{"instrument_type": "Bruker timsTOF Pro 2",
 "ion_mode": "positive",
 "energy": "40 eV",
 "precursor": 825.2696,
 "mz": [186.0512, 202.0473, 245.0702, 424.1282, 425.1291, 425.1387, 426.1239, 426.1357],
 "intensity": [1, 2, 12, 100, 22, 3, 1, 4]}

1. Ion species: [2M+Na]+
2. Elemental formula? C20H20FN3O5
3. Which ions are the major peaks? 424.1282 C20H20FN3NaO5+
4. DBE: 12
5. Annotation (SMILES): CCC(Oc1ccc(F)cc1)C(=O)Nc1nonc1-c1ccc(OC)c(OC)c1
